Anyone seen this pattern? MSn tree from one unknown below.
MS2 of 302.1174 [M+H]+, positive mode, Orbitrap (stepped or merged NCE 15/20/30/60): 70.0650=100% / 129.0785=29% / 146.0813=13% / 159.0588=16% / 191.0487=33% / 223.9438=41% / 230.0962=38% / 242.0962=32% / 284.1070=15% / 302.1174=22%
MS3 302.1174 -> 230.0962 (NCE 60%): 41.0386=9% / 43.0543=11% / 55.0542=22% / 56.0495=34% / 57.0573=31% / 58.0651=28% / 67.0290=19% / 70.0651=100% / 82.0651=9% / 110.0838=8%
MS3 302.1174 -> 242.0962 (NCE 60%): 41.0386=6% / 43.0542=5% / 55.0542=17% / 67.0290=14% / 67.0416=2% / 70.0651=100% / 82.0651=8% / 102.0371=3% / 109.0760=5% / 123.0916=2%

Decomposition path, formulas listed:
C12H20N3O4S+ -(C3H4O2)-> C9H16N3O2S+
C12H20N3O4S+ -(C2H4O2)-> C10H16N3O2S+
Formula	C12H19N3O4S
Name	3-[N-cyclopropyl-2-(propan-2-yl)-1H-imidazole-4-sulfonamido]propanoic acid
Smiles	CC(C)c1ncc(S(=O)(=O)N(CCC(=O)O)C2CC2)[nH]1
